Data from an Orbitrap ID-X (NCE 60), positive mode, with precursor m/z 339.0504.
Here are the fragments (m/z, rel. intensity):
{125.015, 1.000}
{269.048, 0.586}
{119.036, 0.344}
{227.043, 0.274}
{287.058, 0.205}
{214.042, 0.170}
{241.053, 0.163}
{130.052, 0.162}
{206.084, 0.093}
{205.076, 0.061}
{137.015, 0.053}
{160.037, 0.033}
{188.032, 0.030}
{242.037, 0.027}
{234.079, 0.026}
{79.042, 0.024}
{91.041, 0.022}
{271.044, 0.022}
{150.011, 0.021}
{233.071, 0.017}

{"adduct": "[M+H]+", "formula": "C16H10ClF3N2O", "smiles": "FC(F)(F)C(=O)c1nc(Cc2ccc(Cl)cc2)n2ccccc12"}
